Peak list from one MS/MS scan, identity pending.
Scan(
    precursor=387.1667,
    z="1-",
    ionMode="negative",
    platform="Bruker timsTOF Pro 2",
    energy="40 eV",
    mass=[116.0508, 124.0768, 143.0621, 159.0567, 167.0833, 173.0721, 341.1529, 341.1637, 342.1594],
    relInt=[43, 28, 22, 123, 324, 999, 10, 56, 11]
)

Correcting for [M+HCOO]-, the parent compound comes out at 387.1667 - 44.9982 = 342.1685 Da.
Mass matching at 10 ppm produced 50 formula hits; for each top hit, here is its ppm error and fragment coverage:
C13H23ClN8O +0.5 ppm, 100%
C12H23N8O2P +1.0 ppm, 100%
C16H24F2N4S -1.4 ppm, 100%
C18H22N4O3 -2.0 ppm, 100%
C11H19FN10O2 +2.5 ppm, 100%
Parsimony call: C18H22N4O3 (-2.0 ppm, RDBE 10) beats C13H23ClN8O, which covers the fragments equally but needs more heteroatom kinds.
Given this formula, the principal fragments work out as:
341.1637 C18H21N4O3-, loss of formic acid from the adduct (CH2O2)
173.0721 C10H9N2O-, loss of C9H14N2O4
167.0833 C8H11N2O2-, loss of C11H12N2O3
159.0567 C9H7N2O-, loss of C10H16N2O4
Matched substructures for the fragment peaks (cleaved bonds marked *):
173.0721 *Cn1cnc2c(C)cccc2c1=O
167.0833 *C(=O)N1CCCCC1CC(N)=O
159.0567 *n1cnc2c(C)cccc2c1=O
The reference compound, Cc1cccc2c(=O)n(CC(=O)N3CCCCC3CC(N)=O)cnc12, has the formula C18H22N4O3.
